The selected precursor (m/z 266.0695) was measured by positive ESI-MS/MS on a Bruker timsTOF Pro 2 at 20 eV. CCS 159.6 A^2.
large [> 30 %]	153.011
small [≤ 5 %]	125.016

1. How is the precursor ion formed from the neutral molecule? [M+H]+
2. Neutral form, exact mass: 265.0618
3. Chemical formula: C12H12ClN3O2
4. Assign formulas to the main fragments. 153.011 C8H6ClO+, 125.016 C7H6Cl+
5. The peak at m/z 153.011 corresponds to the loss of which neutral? C4H7N3O
6. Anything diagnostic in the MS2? 125.016 = chlorobenzyl
7. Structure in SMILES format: Cc1nc(CNC(=O)c2ccc(C)c(Cl)c2)no1
